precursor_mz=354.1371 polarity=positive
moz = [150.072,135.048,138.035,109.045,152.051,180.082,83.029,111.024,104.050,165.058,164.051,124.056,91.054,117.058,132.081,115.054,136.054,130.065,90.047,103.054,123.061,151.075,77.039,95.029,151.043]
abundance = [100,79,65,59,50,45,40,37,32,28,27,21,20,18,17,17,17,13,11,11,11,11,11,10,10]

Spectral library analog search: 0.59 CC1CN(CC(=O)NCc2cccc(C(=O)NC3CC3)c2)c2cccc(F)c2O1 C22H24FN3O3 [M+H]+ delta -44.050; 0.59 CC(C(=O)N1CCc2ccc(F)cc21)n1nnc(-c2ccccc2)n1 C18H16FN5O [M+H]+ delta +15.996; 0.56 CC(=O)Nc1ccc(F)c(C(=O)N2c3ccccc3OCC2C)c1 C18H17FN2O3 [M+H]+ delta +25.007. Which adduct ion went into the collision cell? [M+H]+. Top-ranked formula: C18H16FN5O2. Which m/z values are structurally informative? 109.045 = fluorobenzyl. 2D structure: CC(C(=O)N1CCOc2cc(F)ccc21)n1nnc(-c2ccccc2)n1. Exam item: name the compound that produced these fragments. 1-(7-fluoro-3,4-dihydro-2H-1,4-benzoxazin-4-yl)-2-(5-phenyl-2H-1,2,3,4-tetrazol-2-yl)propan-1-one. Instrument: Bruker timsTOF Pro 2. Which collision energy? 60 eV. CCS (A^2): 183.6.
